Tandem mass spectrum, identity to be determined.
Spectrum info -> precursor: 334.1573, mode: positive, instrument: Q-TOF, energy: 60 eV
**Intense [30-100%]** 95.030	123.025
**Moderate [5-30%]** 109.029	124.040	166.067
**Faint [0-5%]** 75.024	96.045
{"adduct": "[M+H]+", "formula": "C17H20FN3O3", "smiles": "CN(C)Cc1ccoc1C(=O)NCCNC(=O)c1ccc(F)cc1"}
